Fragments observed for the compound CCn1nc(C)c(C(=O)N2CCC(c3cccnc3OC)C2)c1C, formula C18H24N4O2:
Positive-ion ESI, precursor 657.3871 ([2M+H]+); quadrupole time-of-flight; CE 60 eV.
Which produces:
high at m/z 151.0872 [C8H11N2O+] 329.1975 [C18H25N4O2+].
mid at m/z 123.0561 [C6H7N2O+] 147.0686 162.0917 [C10H12NO+] 205.0972 [C11H13N2O2+].
low at m/z 95.0614 [C5H7N2+] 146.0629.
CCS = 261.6
